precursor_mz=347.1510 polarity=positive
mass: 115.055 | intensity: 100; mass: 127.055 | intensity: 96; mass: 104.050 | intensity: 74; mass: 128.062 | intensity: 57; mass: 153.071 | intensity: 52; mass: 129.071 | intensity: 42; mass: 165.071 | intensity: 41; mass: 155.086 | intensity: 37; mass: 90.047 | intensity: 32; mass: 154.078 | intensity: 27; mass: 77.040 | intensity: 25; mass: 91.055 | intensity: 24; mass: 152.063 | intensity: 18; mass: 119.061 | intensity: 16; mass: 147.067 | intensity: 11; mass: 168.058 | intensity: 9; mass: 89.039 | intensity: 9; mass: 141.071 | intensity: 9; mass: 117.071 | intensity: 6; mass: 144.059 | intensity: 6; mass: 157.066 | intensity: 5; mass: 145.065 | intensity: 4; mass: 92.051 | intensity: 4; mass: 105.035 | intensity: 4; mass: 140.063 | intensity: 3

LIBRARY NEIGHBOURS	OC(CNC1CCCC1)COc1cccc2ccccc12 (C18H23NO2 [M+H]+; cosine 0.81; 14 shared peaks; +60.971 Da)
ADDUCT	[M+H]+
FORMULA	C20H18N4O2
SMILES	OC(COc1cccc2ccccc12)Cn1nnc(-c2ccccc2)n1
INSTRUMENT	Bruker timsTOF Pro 2
COLLISION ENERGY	60 eV
CCS	172.6
